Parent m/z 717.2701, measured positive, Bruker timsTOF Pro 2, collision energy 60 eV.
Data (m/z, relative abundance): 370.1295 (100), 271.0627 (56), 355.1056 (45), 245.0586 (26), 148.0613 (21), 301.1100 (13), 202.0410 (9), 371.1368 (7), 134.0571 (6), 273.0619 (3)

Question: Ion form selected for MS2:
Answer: [2M+Na]+
Question: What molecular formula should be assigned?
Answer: C18H22ClN3O2
Question: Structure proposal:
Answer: Cc1nn(C)c(C)c1OCC(=O)N1CCC(c2ccc(Cl)cc2)C1
